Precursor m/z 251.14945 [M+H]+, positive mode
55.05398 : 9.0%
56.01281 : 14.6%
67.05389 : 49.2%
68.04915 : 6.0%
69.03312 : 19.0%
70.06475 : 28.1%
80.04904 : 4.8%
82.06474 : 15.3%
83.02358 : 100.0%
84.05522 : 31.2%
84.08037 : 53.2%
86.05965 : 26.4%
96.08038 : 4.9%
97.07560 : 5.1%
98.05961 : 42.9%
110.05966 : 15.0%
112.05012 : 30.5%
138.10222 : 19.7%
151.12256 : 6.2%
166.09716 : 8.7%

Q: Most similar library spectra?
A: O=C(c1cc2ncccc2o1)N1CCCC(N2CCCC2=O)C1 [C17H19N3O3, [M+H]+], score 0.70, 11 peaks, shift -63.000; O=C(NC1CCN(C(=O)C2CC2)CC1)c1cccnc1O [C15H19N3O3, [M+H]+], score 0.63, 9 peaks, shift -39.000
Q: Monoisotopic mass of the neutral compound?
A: 250.1430
Q: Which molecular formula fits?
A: C12H18N4O2
Q: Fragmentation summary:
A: 98.05961 C5H8NO+, 84.08037 C5H10N+, 84.05522 C3H6N3+, 83.02358 C3H3N2O+, 67.05389 C5H7+
Q: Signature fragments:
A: 84.08037 = tetrahydropyridinium (piperidine type); 70.06475 = pyrrolinium (proline/pyrrolidine immonium)
Q: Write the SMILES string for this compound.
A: Cc1nnc(N2CCCC(N3CCCC3=O)C2)o1
Q: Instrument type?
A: Orbitrap ID-X
Q: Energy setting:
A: NCE 60%
